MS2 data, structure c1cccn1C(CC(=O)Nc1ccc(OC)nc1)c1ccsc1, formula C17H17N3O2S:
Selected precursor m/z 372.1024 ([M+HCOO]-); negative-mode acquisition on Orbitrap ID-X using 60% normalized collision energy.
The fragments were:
44.9977: 5; 66.0343: 100; 108.0322: 39; 123.0557: 2; 135.0192: 44; 176.0530: 11; 244.0302: 12; 311.0721: 2
